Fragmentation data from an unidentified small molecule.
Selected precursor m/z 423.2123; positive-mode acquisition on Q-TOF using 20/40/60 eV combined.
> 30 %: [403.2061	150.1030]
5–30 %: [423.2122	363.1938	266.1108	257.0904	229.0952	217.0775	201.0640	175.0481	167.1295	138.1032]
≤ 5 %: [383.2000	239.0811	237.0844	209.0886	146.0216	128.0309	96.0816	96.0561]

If [M+H]+ is correct, the neutral compound is 423.2123 - 1.0073 = 422.2050 Da.
Got 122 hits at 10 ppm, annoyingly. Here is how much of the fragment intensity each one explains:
C15H31FN8OS2 +0.9 ppm, 95%
C18H30F3N4O2P -2.0 ppm, 95%
C20H25F3N6O +2.0 ppm, 96%
The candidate C20H25F3N6O wins on explained fragment intensity; error +2.0 ppm, RDBE 10.
Main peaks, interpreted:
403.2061 C20H25F2N6O+, loss of hydrogen fluoride (FH)
363.1938 C20H23N6O+, loss of F3H3
266.1108 C13H14F2N3O+, loss of C7H12FN3
257.0904 C12H12F3N2O+, loss of C8H14N4
229.0952 C11H12F3N2+, loss of C9H14N4O
201.0640 C9H8F3N2+, loss of C11H18N4O
175.0481 C7H6F3N2+, loss of C13H20N4O
167.1295 C8H15N4+, loss of C12H11F3N2O
150.1030 C8H12N3+, loss of C12H14F3N3O
ID: O=C(NCc1nnc2n1CCCCC2)C1CCN(c2ccc(C(F)(F)F)cn2)CC1  FORMULA: C20H25F3N6O
